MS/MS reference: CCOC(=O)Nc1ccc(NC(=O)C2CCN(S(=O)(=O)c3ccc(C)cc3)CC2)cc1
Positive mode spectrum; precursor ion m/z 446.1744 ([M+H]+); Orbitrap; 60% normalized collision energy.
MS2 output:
1) 65.0383;6 <C5H5+>
2) 82.0649;24 <C5H8N+>
3) 83.0727;3 <C5H9N+>
4) 91.0540;63 <C7H7+>
5) 98.0598;6 <C5H8NO+>
6) 107.0601;3 <C6H7N2+>
7) 109.0646;86
8) 112.0756;3 <C6H10NO+>
9) 119.0602;58 <C7H7N2+>
10) 135.0552;4 <C7H7N2O+>
11) 155.0161;100 <C7H7O2S+>
12) 184.0430;6 <C8H10NO2S+>
